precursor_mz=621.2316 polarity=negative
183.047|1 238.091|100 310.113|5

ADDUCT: [2M-H]-
NEUTRAL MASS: 311.1191
FORMULA: C15H21NO4S
SMILES: c1(C)cc(C)cc(C)c1S(=O)(=O)N(CCC(=O)O)C1CC1
INSTRUMENT: Bruker timsTOF Pro 2
COLLISION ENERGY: 40 eV
CCS: 234.2
